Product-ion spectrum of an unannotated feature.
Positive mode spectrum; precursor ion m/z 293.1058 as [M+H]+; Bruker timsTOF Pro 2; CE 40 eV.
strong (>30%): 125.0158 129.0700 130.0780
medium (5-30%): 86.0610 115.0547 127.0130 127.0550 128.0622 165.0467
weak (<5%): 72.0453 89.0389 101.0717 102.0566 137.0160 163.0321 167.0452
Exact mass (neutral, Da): 292.0979. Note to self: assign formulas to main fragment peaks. 130.0780 C10H10+; 129.0700 C10H9+; 125.0158 C7H6Cl+. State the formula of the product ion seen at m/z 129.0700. C10H9+. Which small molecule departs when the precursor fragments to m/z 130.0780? C5H8ClN2O2. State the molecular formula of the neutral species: C15H17ClN2O2. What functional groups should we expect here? imide, urea, benzene ring, aryl chloride. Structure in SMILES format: CC1C(=O)N(C2CC(c3ccc(Cl)cc3)C2)C(=O)N1C. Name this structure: (5S)-1,5-dimethyl-3-[(1r,3r)-3-(4-chlorophenyl)cyclobutyl]imidazolidine-2,4-dione.
